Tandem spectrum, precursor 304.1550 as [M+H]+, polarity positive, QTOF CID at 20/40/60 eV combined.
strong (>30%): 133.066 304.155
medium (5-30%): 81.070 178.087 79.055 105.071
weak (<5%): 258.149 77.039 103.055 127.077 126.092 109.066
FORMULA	C17H21NO4
SMILES	O=C(Cc1ccc2c(c1)CCO2)NC1CCC(C(=O)O)CC1
